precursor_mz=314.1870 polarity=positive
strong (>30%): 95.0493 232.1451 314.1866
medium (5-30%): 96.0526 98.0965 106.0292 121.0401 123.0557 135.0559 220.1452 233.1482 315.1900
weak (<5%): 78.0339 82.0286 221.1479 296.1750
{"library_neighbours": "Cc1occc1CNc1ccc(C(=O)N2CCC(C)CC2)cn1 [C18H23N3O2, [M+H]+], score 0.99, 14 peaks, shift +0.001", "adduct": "[M+H]+", "neutral_mass": "313.1790", "candidate_formulas": "C12H29Cl2N5 (-0.9 ppm), C18H23N3O2 (+2.2 ppm), C12H25F2N3O4 (-5.1 ppm); 25 CHNOPSFCl formulas within 10 ppm", "formula": "C18H23N3O2", "fragments": "232.1451 C13H18N3O+, 220.1452 C12H18N3O+, 95.0493 C6H7O+", "smiles": "C1CCN(C(=O)c2ccc(NCc3ccoc3C)nc2)CC1C", "instrument": "Bruker timsTOF Pro 2", "collision_energy": "stepped 20/40/60 eV", "ccs": "181.8"}
